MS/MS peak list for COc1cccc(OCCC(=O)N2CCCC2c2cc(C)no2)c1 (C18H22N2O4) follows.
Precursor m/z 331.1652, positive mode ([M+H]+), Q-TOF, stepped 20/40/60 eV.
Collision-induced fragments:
Product m/z  Abundance
207.1135  999
153.1031  854
179.0734  545
331.1658  409
82.0289  342
70.0652  208
125.0603  201
137.0604  165
136.0763  163
108.0813  145
107.0491  118
77.0388  114
